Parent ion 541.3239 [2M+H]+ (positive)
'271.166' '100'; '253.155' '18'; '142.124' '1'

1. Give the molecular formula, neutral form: C13H22N2O4
2. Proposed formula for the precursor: C26H45N4O8+
3. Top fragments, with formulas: 271.166 C13H23N2O4+, 253.155 C13H21N2O3+
4. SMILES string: O=C(NCC(CC(=O)O)CC(C)C)C1CCC(=O)N1
5. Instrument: Bruker timsTOF Pro 2
6. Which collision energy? 20 eV
7. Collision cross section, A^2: 225.7
